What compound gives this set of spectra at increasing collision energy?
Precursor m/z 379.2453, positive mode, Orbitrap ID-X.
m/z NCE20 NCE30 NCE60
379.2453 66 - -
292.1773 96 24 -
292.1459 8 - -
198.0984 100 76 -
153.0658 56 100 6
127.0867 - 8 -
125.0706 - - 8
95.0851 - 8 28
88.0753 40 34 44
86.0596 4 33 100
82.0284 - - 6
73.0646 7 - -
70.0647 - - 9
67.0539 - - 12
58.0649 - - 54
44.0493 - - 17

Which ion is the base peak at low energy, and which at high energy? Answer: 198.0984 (C7H12N5O2+) and 86.0596 (C4H8NO+), respectively.
Fragmented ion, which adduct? [M+H]+
Major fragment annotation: 292.1773 C14H22N5O2+, 198.0984 C7H12N5O2+, 153.0658 C7H9N2O2+, 95.0851 C7H11+, 88.0753 C4H10NO+, 86.0596 C4H8NO+, 67.0539 C5H7+, 58.0649 C3H8N+
MolecularFormula: C18H30N6O3
SMILES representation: CN(C)C(=O)Cn1cc(C(=O)NCC2(N3CCOCC3)CCCCC2)nn1
